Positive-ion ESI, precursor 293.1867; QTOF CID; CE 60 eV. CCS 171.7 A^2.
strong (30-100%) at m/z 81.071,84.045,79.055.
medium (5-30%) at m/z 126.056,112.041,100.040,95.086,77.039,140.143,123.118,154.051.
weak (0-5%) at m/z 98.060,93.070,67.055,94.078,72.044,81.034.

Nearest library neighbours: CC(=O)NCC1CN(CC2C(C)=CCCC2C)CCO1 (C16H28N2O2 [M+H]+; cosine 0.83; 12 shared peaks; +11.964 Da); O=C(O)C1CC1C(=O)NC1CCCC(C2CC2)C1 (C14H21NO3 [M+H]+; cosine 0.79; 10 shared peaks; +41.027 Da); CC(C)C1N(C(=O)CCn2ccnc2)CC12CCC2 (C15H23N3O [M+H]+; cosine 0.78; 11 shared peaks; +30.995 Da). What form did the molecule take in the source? [M+H]+. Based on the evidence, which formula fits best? C16H24N2O3. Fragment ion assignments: 84.045 C4H6NO+; 81.071 C6H9+; 79.055 C6H7+. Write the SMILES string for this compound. C1CC(=O)N(CCC(=O)N2CCCC2C2CCCC2)C1=O.
